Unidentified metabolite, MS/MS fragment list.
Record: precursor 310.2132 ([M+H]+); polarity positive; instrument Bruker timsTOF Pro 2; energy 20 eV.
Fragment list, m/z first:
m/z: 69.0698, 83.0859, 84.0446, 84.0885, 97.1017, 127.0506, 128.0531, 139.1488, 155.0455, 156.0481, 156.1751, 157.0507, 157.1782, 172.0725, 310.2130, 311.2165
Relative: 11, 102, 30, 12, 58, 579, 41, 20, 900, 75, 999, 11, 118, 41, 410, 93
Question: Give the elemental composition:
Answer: C16H27N3O3
Question: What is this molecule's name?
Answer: 1-[2-(2,2-dipropylpyrrolidin-1-yl)-2-oxoethyl]-1,3-diazinane-2,4-dione
Question: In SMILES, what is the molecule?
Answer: CCCC1(CCC)CCCN1C(=O)CN1CCC(=O)NC1=O
